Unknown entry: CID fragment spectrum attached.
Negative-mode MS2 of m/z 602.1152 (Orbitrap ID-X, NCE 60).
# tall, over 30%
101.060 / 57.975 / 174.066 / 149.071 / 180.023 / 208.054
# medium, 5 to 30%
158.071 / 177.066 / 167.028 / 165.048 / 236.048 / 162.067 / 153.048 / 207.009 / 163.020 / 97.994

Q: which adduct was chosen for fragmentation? [M+Cl]-. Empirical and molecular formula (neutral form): C23H29N5O8S2. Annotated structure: CCC=C(C(=O)NC1C(=O)N2C(C(=O)OCOC(=O)C(C)(C)C)=C(COC(N)=O)CSC12)c1csc(N)n1. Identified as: Cefcapene pivoxil.
